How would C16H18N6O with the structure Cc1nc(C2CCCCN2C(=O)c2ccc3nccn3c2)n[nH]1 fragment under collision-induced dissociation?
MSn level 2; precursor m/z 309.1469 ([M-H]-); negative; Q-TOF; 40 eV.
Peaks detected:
95.049: 49 (C6H7O-)
96.057: 112 (C4H6N3-)
117.046: 999 (C7H5N2-)
121.065: 79
132.056: 172 (C7H6N3-)
133.040: 167
136.089: 36 (C7H10N3-)
148.088: 839 (C8H10N3-)
160.051: 75 (C8H6N3O-)
191.093: 201 (C9H11N4O-)
228.101: 119
229.117: 52
